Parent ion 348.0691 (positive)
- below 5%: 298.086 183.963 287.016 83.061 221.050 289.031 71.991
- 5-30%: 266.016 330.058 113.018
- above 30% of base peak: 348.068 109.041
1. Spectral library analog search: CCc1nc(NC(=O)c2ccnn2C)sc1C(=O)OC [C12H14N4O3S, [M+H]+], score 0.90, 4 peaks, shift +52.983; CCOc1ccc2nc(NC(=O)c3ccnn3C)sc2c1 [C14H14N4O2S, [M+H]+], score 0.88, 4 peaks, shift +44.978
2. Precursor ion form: [M+H]+
3. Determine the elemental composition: C15H14ClN5OS
4. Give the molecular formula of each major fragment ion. 330.058 C15H13ClN5S+, 266.016 C11H9ClN3OS+, 109.041 C5H5N2O+
5. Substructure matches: amide, benzene ring, imidazole, pyrazole, aryl chloride
6. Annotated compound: N-{5-chloro-2-[(1-methyl-1H-imidazol-2-yl)sulfanyl]phenyl}-1-methyl-1H-pyrazole-5-carboxamide
7. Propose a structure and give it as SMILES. Cn1ccnc1Sc1ccc(Cl)cc1NC(=O)c1ccnn1C
8. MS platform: Bruker timsTOF Pro 2
9. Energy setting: stepped 20/40/60 eV
10. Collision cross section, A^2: 179.8
